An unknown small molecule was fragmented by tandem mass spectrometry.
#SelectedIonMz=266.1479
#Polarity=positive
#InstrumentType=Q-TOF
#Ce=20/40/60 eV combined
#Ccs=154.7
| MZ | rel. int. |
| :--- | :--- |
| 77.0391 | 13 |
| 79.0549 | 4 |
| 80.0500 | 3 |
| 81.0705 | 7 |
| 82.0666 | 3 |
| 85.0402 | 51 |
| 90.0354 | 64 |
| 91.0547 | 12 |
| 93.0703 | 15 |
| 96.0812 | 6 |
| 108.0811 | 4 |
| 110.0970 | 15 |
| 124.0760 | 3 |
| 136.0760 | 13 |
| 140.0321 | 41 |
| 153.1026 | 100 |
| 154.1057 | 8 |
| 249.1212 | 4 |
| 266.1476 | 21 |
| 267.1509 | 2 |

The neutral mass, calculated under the [M+H]+ assumption, is 266.1479 - 1.0073 = 265.1406 Da.
Formula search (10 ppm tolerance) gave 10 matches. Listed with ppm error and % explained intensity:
C11H18F3N3O +1.6 ppm, 86%
C9H15N9O +2.5 ppm, 79%
C7H20N7O2P -3.7 ppm, 62%
C14H17F2N3 +5.9 ppm, 23%
C13H19N3O3 -7.6 ppm, 67%
With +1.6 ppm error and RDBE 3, C11H18F3N3O fits the fragments better than the alternatives.
Interpreting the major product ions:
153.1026 C8H13N2O+, loss of C3H6F3N
140.0321 C4H5F3NO+, loss of C7H14N2
136.0760 C8H10NO+, loss of C3H9F3N2
110.0970 C7H12N+, loss of C4H7F3N2O
93.0703 C7H9+, loss of C4H10F3N3O
91.0547 C7H7+, loss of C4H12F3N3O
85.0402 C3H5N2O+, loss of C8H14F3N
81.0705 C6H9+, loss of C5H10F3N3O
77.0391 C6H5+, loss of C5H14F3N3O
Which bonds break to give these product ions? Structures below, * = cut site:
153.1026 *C(=O)N1CC(N)C2(CCC2)C1
140.0321 *C(=O)N(C)CC(F)(F)F
136.0760 *C(=O)N1CC(*)C2(CCC2)C1
This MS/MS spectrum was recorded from CN(CC(F)(F)F)C(=O)N1CC(N)C2(CCC2)C1, which has the formula C11H18F3N3O.
Configuration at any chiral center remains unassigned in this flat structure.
